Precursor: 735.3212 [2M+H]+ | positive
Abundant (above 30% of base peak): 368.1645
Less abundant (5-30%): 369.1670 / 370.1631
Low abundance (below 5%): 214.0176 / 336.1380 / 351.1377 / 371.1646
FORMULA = C17H25N3O4S
SMILES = S(=O)(=O)(c1ccc(NC(=O)OC)cc1)N1CCC2(CCNCC2)CC1
INSTRUMENT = Bruker timsTOF Pro 2
COLLISION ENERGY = stepped 20/40/60 eV
CCS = 284.3
